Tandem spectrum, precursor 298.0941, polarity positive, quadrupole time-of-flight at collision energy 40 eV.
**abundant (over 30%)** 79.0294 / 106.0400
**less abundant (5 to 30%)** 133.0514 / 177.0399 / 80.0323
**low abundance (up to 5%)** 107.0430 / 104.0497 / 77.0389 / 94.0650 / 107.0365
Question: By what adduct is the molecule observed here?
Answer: [M+H]+
Question: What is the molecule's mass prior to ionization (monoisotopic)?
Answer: 297.0862
Question: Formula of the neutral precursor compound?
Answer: C14H11N5O3
Question: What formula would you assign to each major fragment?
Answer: 177.0399 C7H5N4O2+; 133.0514 C6H5N4+; 79.0294 C4H3N2+
Question: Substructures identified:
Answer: amide, benzene ring
Question: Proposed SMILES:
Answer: O=C(Cn1c(-c2cnccn2)noc1=O)Nc1ccccc1
Question: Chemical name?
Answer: 2-[5-oxo-3-(pyrazin-2-yl)-4,5-dihydro-1,2,4-oxadiazol-4-yl]-N-phenylacetamide
